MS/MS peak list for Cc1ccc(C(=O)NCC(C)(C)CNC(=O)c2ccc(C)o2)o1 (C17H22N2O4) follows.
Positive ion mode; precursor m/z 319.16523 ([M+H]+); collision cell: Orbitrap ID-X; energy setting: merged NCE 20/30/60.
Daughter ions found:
# major [above 30% of base peak]
109.02826 / 237.12350
# moderate [5-30%]
193.13376 / 194.11778 / 319.16557
# minor [below 5%]
53.03841 / 138.05512
